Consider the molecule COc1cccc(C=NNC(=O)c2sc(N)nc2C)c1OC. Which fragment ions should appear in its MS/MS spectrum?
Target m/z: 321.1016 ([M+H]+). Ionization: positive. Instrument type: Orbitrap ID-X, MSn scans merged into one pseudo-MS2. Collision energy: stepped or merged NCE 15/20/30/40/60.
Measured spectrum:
321.1015; 100% <C14H17N4O3S+>
115.0323; 66% <C4H7N2S+>
44.9793; 19%
73.0104; 17%
87.0134; 14%
207.0765; 13% <C10H11N2O3+>
141.0116; 11% <C5H5N2OS+>
88.0213; 8%
114.0243; 8% <C4H6N2S+>
71.9901; 5%
43.0291; 4% <CH3N2+>
192.0529; 4% <C9H8N2O3+>
